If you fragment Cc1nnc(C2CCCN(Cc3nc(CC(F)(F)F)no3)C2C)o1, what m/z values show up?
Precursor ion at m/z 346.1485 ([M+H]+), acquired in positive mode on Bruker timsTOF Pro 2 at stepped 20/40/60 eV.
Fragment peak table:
intense (above 30% of base peak) at m/z 194.129 [C10H16N3O+].
moderate (5-30%) at m/z 110.097 [C7H12N+], 137.071 [C7H9N2O+], 139.087 [C7H11N2O+], 165.103 [C9H13N2O+], 346.149 [C14H19F3N5O2+].
faint (below 5%) at m/z 125.071 [C6H9N2O+], 153.103 [C8H13N2O+].
Ion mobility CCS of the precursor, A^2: 175.4
